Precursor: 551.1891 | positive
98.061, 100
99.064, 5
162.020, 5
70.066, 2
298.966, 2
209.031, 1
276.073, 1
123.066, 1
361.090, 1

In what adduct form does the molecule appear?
[2M+H]+
Which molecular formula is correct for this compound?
C13H13N3O4
Structure, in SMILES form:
CN1CC(NC(=O)c2cc(-c3ccco3)on2)CC1=O
MS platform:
Bruker timsTOF Pro 2
Collision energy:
60 eV
Collision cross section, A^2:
219.1
